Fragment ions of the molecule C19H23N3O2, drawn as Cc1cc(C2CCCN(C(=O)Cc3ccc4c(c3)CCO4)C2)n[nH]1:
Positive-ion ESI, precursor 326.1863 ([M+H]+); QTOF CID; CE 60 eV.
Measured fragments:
(70.065,10) "C4H8N+"
(77.039,12) "C6H5+"
(79.054,14) "C6H7+"
(95.061,30) "C5H7N2+"
(97.076,23) "C5H9N2+"
(105.070,21) "C8H9+"
(133.065,100) "C9H9O+"
(137.107,16) "C8H13N2+"
Ion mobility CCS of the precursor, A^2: 173.4
